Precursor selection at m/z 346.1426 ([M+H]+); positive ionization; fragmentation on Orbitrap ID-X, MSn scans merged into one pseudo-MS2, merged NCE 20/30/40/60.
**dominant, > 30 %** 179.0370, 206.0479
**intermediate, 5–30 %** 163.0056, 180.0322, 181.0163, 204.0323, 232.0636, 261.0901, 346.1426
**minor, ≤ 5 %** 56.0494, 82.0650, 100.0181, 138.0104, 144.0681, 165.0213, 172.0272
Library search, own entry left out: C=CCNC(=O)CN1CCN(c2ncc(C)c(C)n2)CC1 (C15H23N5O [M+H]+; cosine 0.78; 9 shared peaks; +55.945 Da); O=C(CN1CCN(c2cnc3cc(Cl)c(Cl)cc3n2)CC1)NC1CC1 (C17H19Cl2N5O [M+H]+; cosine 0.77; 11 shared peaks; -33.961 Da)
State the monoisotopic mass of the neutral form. 345.1356
Formula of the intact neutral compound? C17H20ClN5O
Can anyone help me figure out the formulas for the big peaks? 261.0901 C13H14ClN4+, 232.0636 C12H11ClN3+, 206.0479 C10H9ClN3+, 204.0323 C10H7ClN3+, 180.0322 C8H7ClN3+, 163.0056 C8H4ClN2+
Double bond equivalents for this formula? 10
What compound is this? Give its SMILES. O=C(CN1CCN(c2ccc3cc(Cl)cnc3n2)CC1)NC1CC1
